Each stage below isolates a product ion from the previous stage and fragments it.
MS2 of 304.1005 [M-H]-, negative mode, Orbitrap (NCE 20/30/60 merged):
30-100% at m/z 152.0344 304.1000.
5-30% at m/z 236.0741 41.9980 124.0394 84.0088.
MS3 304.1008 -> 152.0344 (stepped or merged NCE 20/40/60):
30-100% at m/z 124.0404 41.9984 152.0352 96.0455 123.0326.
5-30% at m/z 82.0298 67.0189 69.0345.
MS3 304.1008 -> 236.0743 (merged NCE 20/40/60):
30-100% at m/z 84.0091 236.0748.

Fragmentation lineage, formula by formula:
C16H18NO3S- -(C9H12S)-> C7H6NO3-
C16H18NO3S- -(C4H4O)-> C12H14NO2S-
formula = C16H19NO3S
smiles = O=C(NCC(O)c1ccoc1)C1(c2cccs2)CCCC1
